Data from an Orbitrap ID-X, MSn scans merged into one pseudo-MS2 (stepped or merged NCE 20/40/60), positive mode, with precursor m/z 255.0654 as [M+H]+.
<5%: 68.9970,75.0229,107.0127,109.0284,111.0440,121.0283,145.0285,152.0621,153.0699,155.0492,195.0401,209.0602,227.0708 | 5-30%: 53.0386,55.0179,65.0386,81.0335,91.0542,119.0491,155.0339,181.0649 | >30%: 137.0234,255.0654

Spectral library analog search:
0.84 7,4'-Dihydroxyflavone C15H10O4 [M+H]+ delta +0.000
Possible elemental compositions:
C6H12FN4O4P (+0.4 ppm), C15H10O4 (+0.8 ppm), C7H11F5O4 (+1.5 ppm), C9H16Cl2N2O2 (-3.0 ppm), C7H14N2O6S (+3.4 ppm); 15 CHNOPSFCl formulas within 5 ppm
Give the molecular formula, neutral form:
C15H10O4
Which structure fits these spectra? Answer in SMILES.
c12c(O)cccc1oc(-c1ccc(O)cc1)cc2=O
Name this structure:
4',5-Dihydroxyflavone
